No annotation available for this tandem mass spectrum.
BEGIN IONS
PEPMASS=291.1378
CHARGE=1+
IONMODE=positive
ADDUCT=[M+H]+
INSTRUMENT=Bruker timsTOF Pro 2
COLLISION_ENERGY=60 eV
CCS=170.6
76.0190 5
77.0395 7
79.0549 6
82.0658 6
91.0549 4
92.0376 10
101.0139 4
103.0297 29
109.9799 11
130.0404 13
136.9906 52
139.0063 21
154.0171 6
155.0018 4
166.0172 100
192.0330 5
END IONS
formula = C15H19ClN4
smiles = n1cc(C#N)cc(Cl)c1N1CCCC(C2CCNC2)C1
